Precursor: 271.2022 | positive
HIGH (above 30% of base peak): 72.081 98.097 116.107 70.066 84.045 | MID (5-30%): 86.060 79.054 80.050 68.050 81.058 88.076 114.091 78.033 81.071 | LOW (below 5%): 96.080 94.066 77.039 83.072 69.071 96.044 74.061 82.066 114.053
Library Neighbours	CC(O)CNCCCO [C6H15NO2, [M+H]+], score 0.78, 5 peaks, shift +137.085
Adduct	[M+H]+
Neutral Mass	270.1943
Formula	C14H26N2O3
Smiles	CC(C)OC1CC(NC(=O)N2CCCOC(C)C2)C1
Instrument	Bruker timsTOF Pro 2
Collision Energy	60 eV
Ccs	165.4
